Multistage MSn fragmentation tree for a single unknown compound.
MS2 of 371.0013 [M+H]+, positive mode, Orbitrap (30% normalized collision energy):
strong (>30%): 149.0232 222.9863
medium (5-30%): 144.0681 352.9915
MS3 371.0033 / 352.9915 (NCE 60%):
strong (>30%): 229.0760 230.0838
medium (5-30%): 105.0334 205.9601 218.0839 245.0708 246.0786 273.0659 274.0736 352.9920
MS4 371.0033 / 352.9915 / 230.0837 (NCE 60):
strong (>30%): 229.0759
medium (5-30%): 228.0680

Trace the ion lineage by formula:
C17H12BrN2O3+, minus H2O gives C17H10BrN2O2+, minus CBrO2 gives C16H10N2+
1. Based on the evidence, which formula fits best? C17H11BrN2O3
2. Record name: 2-[(5-bromoquinolin-8-yl)carbamoyl]benzoic acid
3. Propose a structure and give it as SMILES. O=C(O)c1ccccc1C(=O)Nc1ccc(Br)c2cccnc12
